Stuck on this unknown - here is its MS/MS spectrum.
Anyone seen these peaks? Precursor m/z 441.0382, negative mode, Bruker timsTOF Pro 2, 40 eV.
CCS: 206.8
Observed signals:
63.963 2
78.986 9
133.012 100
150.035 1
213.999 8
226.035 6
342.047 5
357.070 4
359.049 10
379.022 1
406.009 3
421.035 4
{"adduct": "[M-H]-", "formula": "C21H15FN2O4S2", "smiles": "c1(-c2ccccc2)nc(-c2ccco2)sc1C(=O)Nc1cc(S(C)(=O)=O)ccc1F", "name": "N-(2-fluoro-5-methanesulfonylphenyl)-2-(furan-2-yl)-4-phenyl-1,3-thiazole-5-carboxamide"}
